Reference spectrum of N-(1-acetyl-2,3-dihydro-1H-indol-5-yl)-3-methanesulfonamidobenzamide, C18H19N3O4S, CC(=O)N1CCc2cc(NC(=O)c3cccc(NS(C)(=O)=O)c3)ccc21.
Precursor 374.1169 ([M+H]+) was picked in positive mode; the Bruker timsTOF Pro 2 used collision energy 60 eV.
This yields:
strong (>30%): 92.0500 120.0449 133.0765
medium (5-30%): 65.0388 91.0420 108.0448 119.0371 198.0222
weak (<5%): 134.0606 135.0659 135.0693
